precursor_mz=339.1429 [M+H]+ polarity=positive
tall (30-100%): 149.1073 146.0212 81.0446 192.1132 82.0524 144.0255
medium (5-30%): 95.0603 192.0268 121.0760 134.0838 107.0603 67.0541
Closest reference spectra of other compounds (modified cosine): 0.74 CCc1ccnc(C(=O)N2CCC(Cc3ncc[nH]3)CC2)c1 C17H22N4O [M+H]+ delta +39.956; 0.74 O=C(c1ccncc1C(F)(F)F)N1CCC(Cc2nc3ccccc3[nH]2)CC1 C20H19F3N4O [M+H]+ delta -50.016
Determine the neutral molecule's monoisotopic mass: 338.1354
Formulas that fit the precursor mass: C16H17F3N4O (+0.5 ppm), C15H24F2O4S (-2.1 ppm), C13H19ClN8O (-4.2 ppm), C12H24FN4O2PS (+4.3 ppm); 29 CHNOPSFCl formulas within 5 ppm
What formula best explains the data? C16H17F3N4O
Ring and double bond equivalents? 9
What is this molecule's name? 2-{4-[(1H-imidazol-2-yl)methyl]piperidine-1-carbonyl}-3-(trifluoromethyl)pyridine
Deduced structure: O=C(c1ncccc1C(F)(F)F)N1CCC(Cc2ncc[nH]2)CC1
MS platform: Orbitrap ID-X
Energy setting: 60% (normalized)
